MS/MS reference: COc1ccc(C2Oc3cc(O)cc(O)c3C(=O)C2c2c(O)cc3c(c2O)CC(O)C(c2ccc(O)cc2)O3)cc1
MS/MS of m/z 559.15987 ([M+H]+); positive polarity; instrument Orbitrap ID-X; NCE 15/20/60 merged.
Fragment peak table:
peak 153.01830 I=1000
peak 423.10794 I=465
peak 297.07634 I=313
peak 271.09697 I=308
peak 163.03910 I=261
peak 435.10800 I=214
peak 107.04913 I=210
peak 135.04413 I=142
